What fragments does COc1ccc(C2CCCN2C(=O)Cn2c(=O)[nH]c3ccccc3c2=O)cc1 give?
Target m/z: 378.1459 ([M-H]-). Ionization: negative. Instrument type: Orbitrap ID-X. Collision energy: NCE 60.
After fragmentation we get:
41.9983;47 157.0407;1000 160.0768;26 161.0357;186 174.0434;51 206.0334;45
